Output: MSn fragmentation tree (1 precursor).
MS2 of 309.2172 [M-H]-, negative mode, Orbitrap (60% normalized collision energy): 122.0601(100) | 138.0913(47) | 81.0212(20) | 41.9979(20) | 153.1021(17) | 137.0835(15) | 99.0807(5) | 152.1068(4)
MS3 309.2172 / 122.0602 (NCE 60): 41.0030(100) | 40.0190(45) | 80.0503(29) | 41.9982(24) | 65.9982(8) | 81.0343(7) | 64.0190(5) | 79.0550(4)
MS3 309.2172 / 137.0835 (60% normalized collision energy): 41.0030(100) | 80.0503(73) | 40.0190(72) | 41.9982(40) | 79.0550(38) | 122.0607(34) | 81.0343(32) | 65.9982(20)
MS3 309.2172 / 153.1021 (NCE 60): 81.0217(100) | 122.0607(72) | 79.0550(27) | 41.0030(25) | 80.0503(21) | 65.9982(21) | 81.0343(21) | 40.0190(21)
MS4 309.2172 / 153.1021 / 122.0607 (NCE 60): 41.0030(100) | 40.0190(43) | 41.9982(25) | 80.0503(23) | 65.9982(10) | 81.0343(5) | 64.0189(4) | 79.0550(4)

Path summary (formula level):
C17H29N2O3-, minus C10H21NO2 gives C7H8NO-
Formula	C17H30N2O3
Name	N'-(5,5-dimethyl-3-oxocyclohex-1-en-1-yl)-4-hydroxynonanehydrazide
Smiles	C1C(NNC(=O)CCC(O)CCCCC)=CC(=O)CC1(C)C
